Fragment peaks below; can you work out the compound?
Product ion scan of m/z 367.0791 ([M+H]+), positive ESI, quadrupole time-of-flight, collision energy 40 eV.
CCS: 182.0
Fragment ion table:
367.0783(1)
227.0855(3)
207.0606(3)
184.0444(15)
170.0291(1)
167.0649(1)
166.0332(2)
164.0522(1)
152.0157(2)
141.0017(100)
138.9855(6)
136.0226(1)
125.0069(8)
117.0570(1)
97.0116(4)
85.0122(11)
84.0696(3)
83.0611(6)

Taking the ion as [M+H]+, the neutral mass is 367.0791 - 1.0073 = 366.0718 Da.
Elemental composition C16H18N2O4S2 (+2.8 ppm, RDBE 9), picked from 159 formulas within 10 ppm.
Fragment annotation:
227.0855 C10H15N2O2S+, loss of C6H4O2S
141.0017 C6H5O2S+, loss of C10H14N2O2S
138.9855 C6H3O2S+, loss of C10H16N2O2S
125.0069 C6H5OS+, loss of C10H14N2O3S
97.0116 C5H5S+, loss of C11H14N2O4S
85.0122 C4H5S+, loss of C12H14N2O4S
83.0611 C4H7N2+, loss of C12H12O4S2
Here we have 3-{[4-(benzenesulfonyl)piperazin-1-yl]methyl}thiophene-2-carboxylic acid, C16H18N2O4S2, whose SMILES is O=C(O)c1sccc1CN1CCN(S(=O)(=O)c2ccccc2)CC1.
